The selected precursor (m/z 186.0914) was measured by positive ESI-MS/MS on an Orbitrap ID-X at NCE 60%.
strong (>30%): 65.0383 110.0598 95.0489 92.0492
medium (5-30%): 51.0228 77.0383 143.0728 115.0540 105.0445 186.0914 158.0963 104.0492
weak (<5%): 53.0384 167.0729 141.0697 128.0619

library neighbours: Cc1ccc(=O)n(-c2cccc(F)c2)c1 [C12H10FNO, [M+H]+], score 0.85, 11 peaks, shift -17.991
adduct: [M+H]+
neutral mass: 185.0841
candidate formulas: C12H11NO (+0.3 ppm), C4H13ClFN5 (-1.2 ppm)
formula: C12H11NO
neutral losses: CO (carbon monoxide) to 158.0963
rdbe: 8
smiles: Cc1ccc(=O)n(-c2ccccc2)c1
name: Pirfenidone
